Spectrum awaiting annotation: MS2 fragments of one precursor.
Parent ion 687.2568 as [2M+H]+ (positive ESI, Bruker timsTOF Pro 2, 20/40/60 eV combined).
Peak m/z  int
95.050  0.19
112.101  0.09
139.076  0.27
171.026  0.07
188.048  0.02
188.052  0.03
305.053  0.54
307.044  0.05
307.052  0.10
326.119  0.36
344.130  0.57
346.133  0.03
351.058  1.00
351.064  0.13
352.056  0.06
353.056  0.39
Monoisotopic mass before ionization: 343.1231
Peak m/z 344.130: C16H20F2NO5+
Neutral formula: C16H19F2NO5
From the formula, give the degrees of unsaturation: 7
Functional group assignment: carboxylic acid; amide; methoxy; benzene ring; aryl fluoride
Putative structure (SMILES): C(=O)(O)C(CNC(=O)c1c(F)ccc(OC)c1F)C1CCOCC1
